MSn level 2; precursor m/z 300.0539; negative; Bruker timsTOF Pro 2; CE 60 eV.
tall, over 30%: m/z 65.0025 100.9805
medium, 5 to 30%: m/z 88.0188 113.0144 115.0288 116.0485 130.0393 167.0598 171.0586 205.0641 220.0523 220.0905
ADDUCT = [M-H]-
FORMULA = C15H12ClN3O2
PRECURSOR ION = C15H11ClN3O2-
FRAGMENTS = 100.9805 C4H2ClO-, 65.0025 C4HO-
SMILES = Cc1cc(NC(=O)c2ccoc2Cl)n(-c2ccccc2)n1
